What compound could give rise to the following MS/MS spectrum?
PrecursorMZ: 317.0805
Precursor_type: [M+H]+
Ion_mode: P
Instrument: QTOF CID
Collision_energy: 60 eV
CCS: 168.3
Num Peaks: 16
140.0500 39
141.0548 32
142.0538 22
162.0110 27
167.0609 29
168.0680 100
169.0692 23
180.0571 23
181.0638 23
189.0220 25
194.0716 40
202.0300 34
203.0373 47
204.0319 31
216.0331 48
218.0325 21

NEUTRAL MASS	316.0727
PRECURSOR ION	C15H14ClN4O2+
FRAGMENTS	216.0331 C11H7ClN3+, 203.0373 C11H8ClN2+, 168.0680 C11H8N2+
FORMULA	C15H13ClN4O2
GROUPS	amide, aniline nitrogen, nitrile, benzene ring, pyridine, morpholine, aryl chloride
SMILES	c12ccc(Cl)cc1c(N1CCOC(C(N)=O)C1)c(C#N)cn2
